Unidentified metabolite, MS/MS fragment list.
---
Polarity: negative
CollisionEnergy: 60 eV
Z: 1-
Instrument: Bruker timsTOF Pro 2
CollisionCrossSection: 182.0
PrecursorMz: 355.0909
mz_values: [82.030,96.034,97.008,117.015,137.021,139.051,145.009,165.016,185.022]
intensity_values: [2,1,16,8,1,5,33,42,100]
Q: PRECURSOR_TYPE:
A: [M-H]-
Q: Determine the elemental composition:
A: C16H15F3N2O4
Q: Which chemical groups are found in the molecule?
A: ester, benzene ring, pyrimidine, trifluoromethyl
Q: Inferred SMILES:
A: Cn1c(COC(=O)Cc2cccc(C(F)(F)F)c2)cc(=O)n(C)c1=O
